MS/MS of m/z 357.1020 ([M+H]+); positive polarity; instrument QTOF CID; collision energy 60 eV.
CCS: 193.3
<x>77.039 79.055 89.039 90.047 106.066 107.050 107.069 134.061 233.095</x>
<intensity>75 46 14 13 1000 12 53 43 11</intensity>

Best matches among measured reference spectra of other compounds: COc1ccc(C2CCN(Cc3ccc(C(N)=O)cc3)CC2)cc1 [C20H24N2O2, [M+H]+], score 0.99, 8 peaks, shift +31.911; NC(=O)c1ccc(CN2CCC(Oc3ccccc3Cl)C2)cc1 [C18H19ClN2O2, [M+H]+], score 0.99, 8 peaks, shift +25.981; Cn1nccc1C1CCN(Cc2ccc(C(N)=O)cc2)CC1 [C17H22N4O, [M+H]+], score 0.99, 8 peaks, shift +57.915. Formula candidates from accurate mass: C17H16N4O3S (+1.2 ppm), C11H18ClF5N2O3 (+5.9 ppm), C13H18ClN6O2P (+8.4 ppm), C14H12N8O4 (-9.6 ppm); 114 CHNOPSFCl formulas within 10 ppm. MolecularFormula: C17H16N4O3S. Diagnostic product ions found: 77.039 = phenyl. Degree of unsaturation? 12. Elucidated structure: CS(=O)(=O)c1ccc2ncnc(NCc3ccc(C(N)=O)cc3)c2c1.
